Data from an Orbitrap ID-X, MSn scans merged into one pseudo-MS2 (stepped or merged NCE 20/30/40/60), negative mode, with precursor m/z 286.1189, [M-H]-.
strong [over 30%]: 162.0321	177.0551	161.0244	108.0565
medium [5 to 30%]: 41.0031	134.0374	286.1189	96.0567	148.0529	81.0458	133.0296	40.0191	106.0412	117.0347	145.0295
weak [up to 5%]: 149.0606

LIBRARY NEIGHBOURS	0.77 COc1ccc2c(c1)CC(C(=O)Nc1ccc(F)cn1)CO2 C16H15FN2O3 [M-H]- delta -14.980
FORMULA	C15H17N3O3
PRECURSOR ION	C15H16N3O3-
SMILES	COc1ccc2c(c1)CC(C(=O)Nc1cc(C)[nH]n1)CO2
